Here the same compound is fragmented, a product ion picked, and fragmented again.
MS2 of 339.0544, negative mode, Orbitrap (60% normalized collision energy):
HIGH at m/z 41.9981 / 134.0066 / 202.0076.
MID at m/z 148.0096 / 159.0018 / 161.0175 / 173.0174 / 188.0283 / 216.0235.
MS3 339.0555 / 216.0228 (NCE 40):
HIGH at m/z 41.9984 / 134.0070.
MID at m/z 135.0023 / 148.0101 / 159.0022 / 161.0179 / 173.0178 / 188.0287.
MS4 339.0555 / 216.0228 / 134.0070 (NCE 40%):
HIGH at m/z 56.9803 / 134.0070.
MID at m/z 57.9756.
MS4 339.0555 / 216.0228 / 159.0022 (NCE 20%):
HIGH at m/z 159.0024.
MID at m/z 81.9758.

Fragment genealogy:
C16H11N4O3S-, minus C6H5NO2 gives C10H6N3OS-, minus C2H3NO gives C8H3N2S-
Selected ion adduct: [M-H]-. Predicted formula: C16H12N4O3S. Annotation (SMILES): O=C(Cn1cnc2c(sc3ncccc32)c1=O)NCc1ccco1.
